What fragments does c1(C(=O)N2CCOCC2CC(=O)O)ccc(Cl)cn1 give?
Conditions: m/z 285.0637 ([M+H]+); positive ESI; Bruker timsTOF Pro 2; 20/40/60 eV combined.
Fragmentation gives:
strong (>30%): 111.9955 [C5H3ClN+] 183.0327 [C8H8ClN2O+] 225.0434 [C10H10ClN2O2+] 139.9905 [C6H3ClNO+]
medium (5-30%): 139.0065 [C6H4ClN2+] 76.0193 [C5H2N+] 285.0642 [C12H14ClN2O4+] 267.0533 [C12H12ClN2O3+]
weak (<5%): 130.0062 86.0612 [C4H8NO+] 154.0059 [C7H5ClNO+]
Collision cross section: 157.8
